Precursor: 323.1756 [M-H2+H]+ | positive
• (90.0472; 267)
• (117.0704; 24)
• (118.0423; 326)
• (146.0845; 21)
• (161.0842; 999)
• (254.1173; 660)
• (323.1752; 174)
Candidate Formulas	C20H24N2O2 (+0.6 ppm), C10H22F2N8O2 (+1.8 ppm), C18H29O3P (-4.5 ppm), C15H30FO4P (-8.0 ppm); 28 CHNOPSFCl formulas within 10 ppm
Formula	C20H24N2O2
Smiles	O=C(NCCN1CCCC1)c1ccc(COc2ccccc2)cc1
Instrument	Bruker timsTOF Pro 2
Collision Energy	20/40/60 eV combined
Ccs	188.3
